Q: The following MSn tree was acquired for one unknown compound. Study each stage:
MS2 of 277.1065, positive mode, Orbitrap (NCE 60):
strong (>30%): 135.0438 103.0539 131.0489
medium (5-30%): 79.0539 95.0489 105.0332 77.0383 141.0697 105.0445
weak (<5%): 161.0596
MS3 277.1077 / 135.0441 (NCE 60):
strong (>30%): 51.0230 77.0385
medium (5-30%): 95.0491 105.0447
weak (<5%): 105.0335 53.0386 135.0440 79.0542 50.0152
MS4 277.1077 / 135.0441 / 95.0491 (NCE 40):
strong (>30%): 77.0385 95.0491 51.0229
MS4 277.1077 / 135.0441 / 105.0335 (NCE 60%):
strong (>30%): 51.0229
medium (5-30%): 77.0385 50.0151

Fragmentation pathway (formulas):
C15H17O5+, minus C7H10O3 gives C8H7O2+, minus C2O gives C6H7O+
C15H17O5+, minus C7H10O3 gives C8H7O2+, minus CH2O gives C7H5O+
Question: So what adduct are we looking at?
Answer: [M+H]+
Question: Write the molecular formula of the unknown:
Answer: C15H16O5
Question: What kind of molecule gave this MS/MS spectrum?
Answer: Kavalactones
Question: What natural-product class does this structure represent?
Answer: Shikimates and Phenylpropanoids / Styrylpyrones
Question: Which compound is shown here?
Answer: Dihydromethysticin
Question: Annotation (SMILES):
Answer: O1COc2cc(CCC3CC(OC)=CC(=O)O3)ccc21
Question: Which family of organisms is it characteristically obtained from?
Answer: Piperaceae
